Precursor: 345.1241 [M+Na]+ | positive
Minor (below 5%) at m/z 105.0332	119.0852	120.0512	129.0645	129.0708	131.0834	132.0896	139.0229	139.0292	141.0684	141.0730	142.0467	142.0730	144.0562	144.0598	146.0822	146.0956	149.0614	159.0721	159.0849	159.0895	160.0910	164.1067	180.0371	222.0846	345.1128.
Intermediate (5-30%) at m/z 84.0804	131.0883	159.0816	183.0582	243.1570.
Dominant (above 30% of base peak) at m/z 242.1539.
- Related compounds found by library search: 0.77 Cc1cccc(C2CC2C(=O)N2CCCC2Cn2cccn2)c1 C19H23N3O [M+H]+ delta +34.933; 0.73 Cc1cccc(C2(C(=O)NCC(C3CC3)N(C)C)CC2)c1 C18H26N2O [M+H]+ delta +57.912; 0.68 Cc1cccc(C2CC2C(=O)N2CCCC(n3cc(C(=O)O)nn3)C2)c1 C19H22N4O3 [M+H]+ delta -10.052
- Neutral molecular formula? C16H22N2O3S
- Give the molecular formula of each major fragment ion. 242.1539 C16H20NO+, 183.0582 C8H11N2OS+, 84.0804 C5H10N+
- What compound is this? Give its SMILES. Cc1ccccc1C1CC1C(=O)N1CCCC1CS(N)(=O)=O
- MS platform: Bruker timsTOF Pro 2
- Energy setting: 40 eV
- CCS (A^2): 185.8
